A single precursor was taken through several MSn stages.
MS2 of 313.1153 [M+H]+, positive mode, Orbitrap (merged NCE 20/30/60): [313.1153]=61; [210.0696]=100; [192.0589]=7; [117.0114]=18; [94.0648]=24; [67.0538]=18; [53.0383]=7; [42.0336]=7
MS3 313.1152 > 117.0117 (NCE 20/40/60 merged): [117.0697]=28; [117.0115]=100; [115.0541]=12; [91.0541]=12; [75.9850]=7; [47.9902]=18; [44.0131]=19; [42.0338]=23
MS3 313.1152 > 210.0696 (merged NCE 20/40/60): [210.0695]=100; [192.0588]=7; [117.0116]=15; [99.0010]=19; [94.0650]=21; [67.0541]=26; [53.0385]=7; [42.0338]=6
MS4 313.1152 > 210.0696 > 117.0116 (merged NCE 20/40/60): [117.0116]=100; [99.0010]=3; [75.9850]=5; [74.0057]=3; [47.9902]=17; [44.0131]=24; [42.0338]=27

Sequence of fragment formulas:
C13H21N4OS2+ -(C4H9NS)-> C9H12N3OS+
Q: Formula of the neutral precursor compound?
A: C13H20N4OS2
Q: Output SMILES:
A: Cc1nnc(N2CCCC(C(=O)N3CCSCC3)C2)s1
Q: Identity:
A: 4-[1-(5-methyl-1,3,4-thiadiazol-2-yl)piperidine-3-carbonyl]thiomorpholine
